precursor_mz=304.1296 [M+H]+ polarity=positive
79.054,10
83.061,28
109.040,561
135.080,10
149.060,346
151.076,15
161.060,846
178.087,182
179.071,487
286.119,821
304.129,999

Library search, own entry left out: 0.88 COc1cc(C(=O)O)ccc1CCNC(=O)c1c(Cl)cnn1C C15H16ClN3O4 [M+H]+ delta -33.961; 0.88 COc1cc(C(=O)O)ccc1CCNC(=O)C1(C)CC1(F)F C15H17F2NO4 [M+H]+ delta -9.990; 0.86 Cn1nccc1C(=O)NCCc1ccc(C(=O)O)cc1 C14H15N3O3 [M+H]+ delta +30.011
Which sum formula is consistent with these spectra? C15H17N3O4
Formula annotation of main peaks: 286.119 C15H16N3O3+, 161.060 C10H9O2+, 109.040 C5H5N2O+
Give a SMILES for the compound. COc1cc(C(=O)O)ccc1CCNC(=O)c1ccnn1C
Chemical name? 3-methoxy-4-{2-[(1-methyl-1H-pyrazol-5-yl)formamido]ethyl}benzoic acid
MS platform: Bruker timsTOF Pro 2
Collision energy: 20 eV
Collision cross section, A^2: 168.9
